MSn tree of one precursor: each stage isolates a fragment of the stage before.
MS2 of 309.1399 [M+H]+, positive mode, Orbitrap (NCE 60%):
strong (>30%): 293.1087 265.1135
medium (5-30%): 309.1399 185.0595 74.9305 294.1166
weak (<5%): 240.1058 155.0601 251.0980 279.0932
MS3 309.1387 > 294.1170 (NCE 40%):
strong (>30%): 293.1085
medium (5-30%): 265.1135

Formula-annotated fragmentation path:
C19H18FN2O+ -(CH3)-> C18H15FN2O+
Elemental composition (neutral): C19H17FN2O. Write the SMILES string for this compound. COc1cccc(N2CCc3c(C)nc4c(F)cccc4c32)c1.
